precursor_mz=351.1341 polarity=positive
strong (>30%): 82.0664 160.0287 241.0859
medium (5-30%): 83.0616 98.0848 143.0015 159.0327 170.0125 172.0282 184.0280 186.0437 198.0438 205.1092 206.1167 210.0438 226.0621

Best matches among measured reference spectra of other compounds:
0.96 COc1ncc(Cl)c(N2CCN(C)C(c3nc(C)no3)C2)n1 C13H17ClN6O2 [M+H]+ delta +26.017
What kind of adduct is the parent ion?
[M+H]+
Formula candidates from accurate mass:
C15H19ClN6O2 (+2.9 ppm), C11H24ClFN2O7 (+3.5 ppm), C10H17ClF2N10 (-7.4 ppm), C20H19ClN4 (-8.6 ppm), C11H21F3N2O7 (-9.3 ppm); 89 CHNOPSFCl formulas within 10 ppm
Formula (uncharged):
C15H19ClN6O2
Interpret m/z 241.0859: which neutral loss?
C5H6N2O
What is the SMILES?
COc1ncc(Cl)c(N2CCN(C)C(c3nc(C4CC4)no3)C2)n1
MS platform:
Bruker timsTOF Pro 2
Energy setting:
40 eV
Collision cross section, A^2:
173.4
